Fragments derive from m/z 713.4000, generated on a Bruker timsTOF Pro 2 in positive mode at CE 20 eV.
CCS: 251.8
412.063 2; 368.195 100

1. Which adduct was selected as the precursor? [2M+Na]+
2. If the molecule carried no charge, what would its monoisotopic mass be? 345.2052
3. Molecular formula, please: C19H27N3O3
4. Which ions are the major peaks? 368.195 C19H27N3NaO3+
